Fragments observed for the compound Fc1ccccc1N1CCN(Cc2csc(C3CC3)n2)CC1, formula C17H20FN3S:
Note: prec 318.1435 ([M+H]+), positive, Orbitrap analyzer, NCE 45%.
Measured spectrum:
mz,intensity
68.0491,4
70.9946,17
138.0368,100
138.0708,4
179.0978,5
318.1433,2
